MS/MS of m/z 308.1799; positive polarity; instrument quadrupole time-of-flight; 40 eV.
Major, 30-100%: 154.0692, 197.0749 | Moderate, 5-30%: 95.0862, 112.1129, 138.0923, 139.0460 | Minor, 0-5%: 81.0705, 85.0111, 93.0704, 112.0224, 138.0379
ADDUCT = [M+H]+
FORMULA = C16H25N3OS
NAME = N-{2-[2-(propan-2-yl)-1,3-thiazol-4-yl]ethyl}-octahydrocyclopenta[c]pyrrole-2-carboxamide
SMILES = CC(C)c1nc(CCNC(=O)N2CC3CCCC3C2)cs1
